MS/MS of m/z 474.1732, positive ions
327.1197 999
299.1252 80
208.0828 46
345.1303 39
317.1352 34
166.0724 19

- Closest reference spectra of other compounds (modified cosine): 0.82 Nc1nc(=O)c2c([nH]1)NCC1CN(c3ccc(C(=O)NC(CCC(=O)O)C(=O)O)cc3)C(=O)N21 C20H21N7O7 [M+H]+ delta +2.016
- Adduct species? [M+H]+
- Composition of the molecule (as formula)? C20H23N7O7
- Ion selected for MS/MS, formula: C20H24N7O7+
- Major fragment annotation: 327.1197 C15H15N6O3+, 299.1252 C14H15N6O2+, 208.0828 C8H10N5O2+
- Identify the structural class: Organoheterocyclic compounds > Pteridines and derivatives > Pterins and derivatives
- Assigned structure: C(CC(=O)O)C(NC(=O)c1ccc(NCC2CNc3[nH]c(N)nc(=O)c3N2C=O)cc1)C(=O)O
- Assigned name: Calcium levofolinate
- Reported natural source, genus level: Homo
- MS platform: Orbitrap ID-X
- CE: NCE 30
